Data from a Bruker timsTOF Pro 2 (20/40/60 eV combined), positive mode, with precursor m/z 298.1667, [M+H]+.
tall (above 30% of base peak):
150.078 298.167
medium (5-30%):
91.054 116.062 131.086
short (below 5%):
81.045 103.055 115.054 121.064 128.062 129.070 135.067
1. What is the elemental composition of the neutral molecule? C16H19N5O
2. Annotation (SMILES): Cc1nnc2ccc(NC(CCCO)c3ccccc3)nn12
